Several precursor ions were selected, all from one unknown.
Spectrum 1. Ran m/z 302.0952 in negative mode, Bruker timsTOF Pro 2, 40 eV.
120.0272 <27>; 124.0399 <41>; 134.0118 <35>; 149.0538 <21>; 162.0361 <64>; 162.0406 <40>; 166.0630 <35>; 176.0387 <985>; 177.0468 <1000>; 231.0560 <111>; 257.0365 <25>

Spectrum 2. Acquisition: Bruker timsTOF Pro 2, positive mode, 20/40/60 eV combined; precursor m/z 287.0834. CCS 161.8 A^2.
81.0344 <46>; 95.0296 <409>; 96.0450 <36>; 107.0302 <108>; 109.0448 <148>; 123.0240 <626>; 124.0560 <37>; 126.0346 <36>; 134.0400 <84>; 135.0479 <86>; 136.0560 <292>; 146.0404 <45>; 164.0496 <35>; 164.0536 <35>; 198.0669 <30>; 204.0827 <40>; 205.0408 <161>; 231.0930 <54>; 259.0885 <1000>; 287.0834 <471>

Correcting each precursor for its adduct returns 303.1025 from 302.0952 as [M-H]-, 303.1027 from 287.0834 as [M+H-NH3]+.
What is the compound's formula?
C15H14FN3O3
Determine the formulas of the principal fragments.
from the [M+H-NH3]+ precursor, 259.0885 C14H12FN2O2+, 205.0408 C10H6FN2O2+, 136.0560 C8H7FN+, 109.0448 C7H6F+, 95.0296 C6H4F+
Annotation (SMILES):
c1(F)cccc(-c2cc(NC(=O)C3CCC3C(N)=O)no2)c1
